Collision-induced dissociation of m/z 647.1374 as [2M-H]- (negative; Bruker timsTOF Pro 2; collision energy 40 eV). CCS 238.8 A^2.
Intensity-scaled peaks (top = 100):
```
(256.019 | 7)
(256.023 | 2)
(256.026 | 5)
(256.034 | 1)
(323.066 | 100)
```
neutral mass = 324.0715
formula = C13H16N4O2S2
smiles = CCn1c(SCCCC#N)nc2cc(S(N)(=O)=O)ccc21
